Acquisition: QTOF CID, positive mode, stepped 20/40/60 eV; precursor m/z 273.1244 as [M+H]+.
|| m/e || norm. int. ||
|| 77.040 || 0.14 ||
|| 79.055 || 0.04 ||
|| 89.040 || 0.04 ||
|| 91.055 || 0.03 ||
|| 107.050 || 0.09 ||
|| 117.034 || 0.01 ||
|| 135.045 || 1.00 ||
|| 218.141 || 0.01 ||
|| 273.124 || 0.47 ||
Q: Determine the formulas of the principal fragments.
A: 135.045 C8H7O2+, 107.050 C7H7O+, 77.040 C6H5+
Q: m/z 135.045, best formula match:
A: C8H7O2+
Q: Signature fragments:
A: 91.055 = benzyl/tropylium, 77.040 = phenyl
Q: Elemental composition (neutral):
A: C15H16N2O3
Q: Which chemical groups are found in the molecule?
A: carboxylic acid, benzene ring, pyrimidine
Q: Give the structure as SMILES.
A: CC(C)c1cc(=O)n(Cc2cccc(C(=O)O)c2)cn1
Q: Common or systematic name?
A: 3-{[6-oxo-4-(propan-2-yl)-1,6-dihydropyrimidin-1-yl]methyl}benzoic acid
